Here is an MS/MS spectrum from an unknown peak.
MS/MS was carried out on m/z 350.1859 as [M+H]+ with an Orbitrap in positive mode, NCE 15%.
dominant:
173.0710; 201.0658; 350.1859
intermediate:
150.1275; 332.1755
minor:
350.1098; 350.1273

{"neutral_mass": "349.1790", "fragments": "201.0658 C11H9N2O2+, 173.0710 C10H9N2O+, 150.1275 C10H16N+", "formula": "C21H23N3O2", "rdbe": "12", "smiles": "C(C(=O)Nc1ccc(CCCC)cc1)c1nn(C)c(=O)c2ccccc12"}
